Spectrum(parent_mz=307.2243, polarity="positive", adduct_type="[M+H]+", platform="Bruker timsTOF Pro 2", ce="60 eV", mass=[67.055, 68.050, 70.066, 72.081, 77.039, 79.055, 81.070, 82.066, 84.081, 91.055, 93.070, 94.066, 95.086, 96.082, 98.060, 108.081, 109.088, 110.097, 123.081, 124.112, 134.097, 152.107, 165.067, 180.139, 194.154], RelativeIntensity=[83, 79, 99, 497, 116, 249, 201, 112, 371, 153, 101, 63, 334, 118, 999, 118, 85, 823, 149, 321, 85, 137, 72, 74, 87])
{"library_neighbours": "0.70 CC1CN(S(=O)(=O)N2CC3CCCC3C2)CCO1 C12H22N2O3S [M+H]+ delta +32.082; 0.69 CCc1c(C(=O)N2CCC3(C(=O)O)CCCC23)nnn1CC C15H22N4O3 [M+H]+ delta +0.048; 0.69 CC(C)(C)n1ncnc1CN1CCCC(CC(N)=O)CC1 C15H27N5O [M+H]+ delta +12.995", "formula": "C15H26N6O", "fragments": "110.097 C7H12N+; 98.060 C5H8NO+; 95.086 C7H11+; 84.081 C5H10N+; 72.081 C4H10N+", "smiles": "Cn1nnnc1CN1CCCC(CC(=O)N2CCCC2)CC1"}
